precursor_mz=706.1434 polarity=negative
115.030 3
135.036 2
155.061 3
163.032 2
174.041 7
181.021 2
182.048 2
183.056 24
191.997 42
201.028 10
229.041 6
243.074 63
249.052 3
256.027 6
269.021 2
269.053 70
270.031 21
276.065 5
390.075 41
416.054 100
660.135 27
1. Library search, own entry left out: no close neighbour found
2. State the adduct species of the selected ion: [M+HCOO]-
3. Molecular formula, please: C32H23ClF3N7O4
4. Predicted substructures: amide, urea, benzene ring, pyridine, trifluoromethyl, aryl chloride
5. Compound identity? EGFR-IN-8
6. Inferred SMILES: o1nc(-c2ccc(NC(=O)c3cccnc3)cc2Cl)nc1-c1cccc(NC(=O)Nc2ccc(NC(=O)C3CC3)c(C(F)(F)F)c2)c1
7. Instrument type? Orbitrap ID-X
8. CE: merged NCE 15/20/60
